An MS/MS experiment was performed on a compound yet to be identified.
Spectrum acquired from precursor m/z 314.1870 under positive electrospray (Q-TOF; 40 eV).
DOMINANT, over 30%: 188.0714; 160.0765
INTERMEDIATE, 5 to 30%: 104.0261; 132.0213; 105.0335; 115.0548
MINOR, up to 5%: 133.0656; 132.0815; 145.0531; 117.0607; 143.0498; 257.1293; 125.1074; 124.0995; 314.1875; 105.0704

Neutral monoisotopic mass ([M+H]+): 314.1870 - 1.0073 = 313.1797 Da
Candidate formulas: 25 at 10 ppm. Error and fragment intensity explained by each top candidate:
C10H25ClFN7O +1.3 ppm, 53%
C9H25FN7O2P +1.9 ppm, 84%
C18H23N3O2 +2.2 ppm, 93%
C8H21F2N9O2 +3.5 ppm, 90%
C10H27N5O4S +4.3 ppm, 51%
Of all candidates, C18H23N3O2 explains the product ions best (+2.2 ppm, RDBE 9).
Fragments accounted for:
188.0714 C11H10NO2+, loss of C7H14N2
160.0765 C10H10NO+, loss of C8H14N2O
145.0531 C9H7NO+, loss of C9H17N2O
132.0815 C9H10N+, loss of C9H14N2O2
105.0335 C7H5O+, loss of C11H19N3O; benzoyl
Result: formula C18H23N3O2, SMILES c1cc(C(=O)N2CCCC3CNCC32)ccc1C(=O)NC1CC1
